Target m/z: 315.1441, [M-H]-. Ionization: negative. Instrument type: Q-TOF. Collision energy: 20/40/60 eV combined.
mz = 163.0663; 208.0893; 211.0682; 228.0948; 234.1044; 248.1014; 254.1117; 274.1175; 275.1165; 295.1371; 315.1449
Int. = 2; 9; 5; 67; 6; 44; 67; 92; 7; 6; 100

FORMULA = C14H19F3N4O
SMILES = Cc1nn(CC(F)(F)F)c(C)c1C(C)C(=O)NC(C)CC#N
